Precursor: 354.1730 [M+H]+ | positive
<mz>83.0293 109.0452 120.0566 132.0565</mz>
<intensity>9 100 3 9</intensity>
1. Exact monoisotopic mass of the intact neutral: 353.1652
2. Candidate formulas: C19H20FN5O (+1.5 ppm), C19H28FNS2 (+2.8 ppm), C11H24F5N5S (-4.3 ppm); 45 CHNOPSFCl formulas within 10 ppm
3. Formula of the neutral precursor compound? C19H20FN5O
4. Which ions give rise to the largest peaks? 109.0452 C7H6F+
5. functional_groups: amide; tertiary amine; benzene ring; pyridine; pyrrolidine; aryl fluoride
6. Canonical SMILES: O=C(NCc1nnc2ccccn12)C1CCCN1Cc1ccc(F)cc1
7. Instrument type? Bruker timsTOF Pro 2
8. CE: 60 eV
9. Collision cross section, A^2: 177.3
